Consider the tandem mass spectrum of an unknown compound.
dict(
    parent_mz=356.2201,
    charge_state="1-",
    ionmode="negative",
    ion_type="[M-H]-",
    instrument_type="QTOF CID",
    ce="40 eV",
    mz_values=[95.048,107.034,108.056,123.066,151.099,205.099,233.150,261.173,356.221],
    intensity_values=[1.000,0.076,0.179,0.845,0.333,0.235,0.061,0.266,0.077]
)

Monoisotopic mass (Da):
357.2277
Deduce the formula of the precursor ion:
C18H26N7O-
Which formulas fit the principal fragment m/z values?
261.173 C14H21N4O-, 233.150 C11H17N6-, 151.099 C7H11N4-, 123.066 C5H7N4-, 108.056 C5H6N3-
Which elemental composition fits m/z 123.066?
C5H7N4-
m/z 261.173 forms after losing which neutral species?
C4H5N3
Formula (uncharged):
C18H27N7O
Ring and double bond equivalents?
9
Which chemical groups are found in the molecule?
amide, tertiary amine, pyrazole
Inferred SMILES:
C(=O)(Nc1cn(C)nc1C1CCCCC1)C1Cn2c(C)nnc2CN1C
